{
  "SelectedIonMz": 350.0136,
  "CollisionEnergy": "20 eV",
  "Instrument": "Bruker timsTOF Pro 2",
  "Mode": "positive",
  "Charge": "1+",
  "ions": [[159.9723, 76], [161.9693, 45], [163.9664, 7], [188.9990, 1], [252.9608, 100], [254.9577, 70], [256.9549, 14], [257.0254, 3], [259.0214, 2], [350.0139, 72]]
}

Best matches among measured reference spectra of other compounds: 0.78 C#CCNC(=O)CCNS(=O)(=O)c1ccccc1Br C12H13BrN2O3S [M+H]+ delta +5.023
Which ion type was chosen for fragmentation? [M+H]+
Provide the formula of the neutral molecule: C12H13Cl2N3O3S
Identify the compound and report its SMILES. Clc1cnc(CN(C)S(=O)(=O)c2c(C)noc2C)c(Cl)c1
